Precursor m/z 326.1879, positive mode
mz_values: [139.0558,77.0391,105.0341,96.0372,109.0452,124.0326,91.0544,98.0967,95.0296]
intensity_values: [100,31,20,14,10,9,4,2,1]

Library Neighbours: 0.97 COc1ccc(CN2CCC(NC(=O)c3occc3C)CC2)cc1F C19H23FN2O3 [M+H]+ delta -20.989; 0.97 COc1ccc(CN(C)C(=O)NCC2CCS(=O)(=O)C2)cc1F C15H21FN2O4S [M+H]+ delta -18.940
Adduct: [M+H]+
Formula: C16H24FN3O3
Precursor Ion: C16H25FN3O3+
Smiles: COc1ccc(CN(CC(N)=O)CC2CN(C)CCO2)cc1F
Name: 2-{[(3-fluoro-4-methoxyphenyl)methyl][(4-methylmorpholin-2-yl)methyl]amino}acetamide
Instrument: Bruker timsTOF Pro 2
Collision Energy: 60 eV
Ccs: 170.3
